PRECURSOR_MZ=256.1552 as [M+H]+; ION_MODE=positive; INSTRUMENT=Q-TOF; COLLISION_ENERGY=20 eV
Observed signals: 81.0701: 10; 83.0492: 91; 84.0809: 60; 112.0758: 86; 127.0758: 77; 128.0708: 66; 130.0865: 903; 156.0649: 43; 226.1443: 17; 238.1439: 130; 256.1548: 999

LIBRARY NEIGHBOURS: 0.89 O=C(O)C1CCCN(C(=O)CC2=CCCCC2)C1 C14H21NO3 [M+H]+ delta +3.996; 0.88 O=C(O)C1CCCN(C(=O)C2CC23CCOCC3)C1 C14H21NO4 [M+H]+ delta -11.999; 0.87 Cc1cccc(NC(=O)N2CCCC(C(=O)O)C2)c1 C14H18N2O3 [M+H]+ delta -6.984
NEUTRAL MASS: 255.1471
CANDIDATE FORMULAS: C10H22FNO5 (-1.1 ppm), C13H21NO4 (+3.4 ppm), C8H22ClN5O2 (+6.7 ppm), C14H22FNS (+8.7 ppm); 9 CHNOPSFCl formulas within 10 ppm
FORMULA: C13H21NO4
PRECURSOR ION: C13H22NO4+
NAME: 3-methyl-1-[2-(oxan-4-yl)acetyl]pyrrolidine-3-carboxylic acid
SMILES: C1CN(C(=O)CC2CCOCC2)CC1(C)C(=O)O
